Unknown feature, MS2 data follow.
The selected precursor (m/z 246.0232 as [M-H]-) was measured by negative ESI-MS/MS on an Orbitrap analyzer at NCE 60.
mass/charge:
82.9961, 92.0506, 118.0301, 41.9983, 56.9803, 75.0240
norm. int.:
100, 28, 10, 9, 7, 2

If [M-H]- is correct, the neutral compound is 246.0232 + 1.0073 = 247.0305 Da.
The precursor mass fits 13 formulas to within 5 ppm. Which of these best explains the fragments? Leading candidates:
C12H9NO3S +0.7 ppm, 100%
C9H10FNO4S -4.0 ppm, 100%
C7H10ClN5OS +4.1 ppm, 100%
C6H10N5O2PS +4.8 ppm, 100%
Tie-break: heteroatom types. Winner C12H9NO3S (+0.7 ppm, RDBE 9); runner-up C9H10FNO4S needs more element kinds.
Main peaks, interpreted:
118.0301 C7H4NO-, loss of C5H4O2S
92.0506 C6H6N-, loss of C6H2O3S
82.9961 C4H3S-, loss of C8H5NO3
41.9983 CNO-, loss of C11H8O2S; cyanate
Fragment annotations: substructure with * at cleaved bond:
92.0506 *Nc1ccc(*)cc1
82.9961 *c1cccs1
Annotation: c1cc(NC(=O)c2cccs2)ccc1C(=O)O, C12H9NO3S
